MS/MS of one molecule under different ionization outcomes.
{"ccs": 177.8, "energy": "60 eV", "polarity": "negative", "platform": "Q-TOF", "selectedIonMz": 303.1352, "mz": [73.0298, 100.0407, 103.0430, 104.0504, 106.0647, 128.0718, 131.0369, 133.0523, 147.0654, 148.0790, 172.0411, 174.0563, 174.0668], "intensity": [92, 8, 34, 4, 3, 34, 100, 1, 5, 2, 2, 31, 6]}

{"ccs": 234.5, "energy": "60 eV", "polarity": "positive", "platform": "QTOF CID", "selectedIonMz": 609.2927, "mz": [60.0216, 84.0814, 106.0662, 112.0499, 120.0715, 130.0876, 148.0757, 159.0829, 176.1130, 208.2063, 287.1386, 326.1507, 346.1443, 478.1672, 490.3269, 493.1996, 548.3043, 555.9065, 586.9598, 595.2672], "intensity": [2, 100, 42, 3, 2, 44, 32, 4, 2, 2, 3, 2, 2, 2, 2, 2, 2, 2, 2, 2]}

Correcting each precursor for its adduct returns 304.1425 from 303.1352 as [M-H]-, 304.1427 from 609.2927 as [2M+H]+.
FORMULA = C16H20N2O4
FRAGMENTS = from the [M-H]- precursor, 174.0563 C10H8NO2-, 128.0718 C6H10NO2-, 103.0430 C7H5N-, 100.0407 C4H6NO2-, 73.0298 C3H5O2-
SMILES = CC(=O)Nc1ccc(CC(=O)N(C2CC2)C(C)C(=O)O)cc1
